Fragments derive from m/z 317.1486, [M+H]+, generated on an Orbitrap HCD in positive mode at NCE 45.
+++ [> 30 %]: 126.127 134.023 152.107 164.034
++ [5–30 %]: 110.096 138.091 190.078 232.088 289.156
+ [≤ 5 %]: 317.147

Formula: C17H20N2O4
Smiles: CC1CCN(C2CC(=O)N(c3ccc4c(c3)OCO4)C2=O)CC1
